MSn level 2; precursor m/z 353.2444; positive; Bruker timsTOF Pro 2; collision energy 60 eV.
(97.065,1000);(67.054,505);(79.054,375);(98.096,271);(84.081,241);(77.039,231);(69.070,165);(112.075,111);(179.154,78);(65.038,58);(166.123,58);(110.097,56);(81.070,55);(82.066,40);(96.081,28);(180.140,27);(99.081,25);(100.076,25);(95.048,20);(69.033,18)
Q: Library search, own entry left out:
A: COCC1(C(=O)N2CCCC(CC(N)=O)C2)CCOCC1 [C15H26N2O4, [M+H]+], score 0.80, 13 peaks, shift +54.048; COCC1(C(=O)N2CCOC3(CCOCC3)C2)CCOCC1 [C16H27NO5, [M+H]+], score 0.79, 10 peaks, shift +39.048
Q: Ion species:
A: [M+H]+
Q: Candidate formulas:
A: C20H28N6 (-1.2 ppm), C18H37ClO4 (-2.6 ppm), C19H32N2O4 (+2.6 ppm); 25 CHNOPSFCl formulas within 10 ppm
Q: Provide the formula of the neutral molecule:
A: C19H32N2O4
Q: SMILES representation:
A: COCC1(C(=O)N2CCC(CN3CCCCC3=O)CC2)CCOCC1
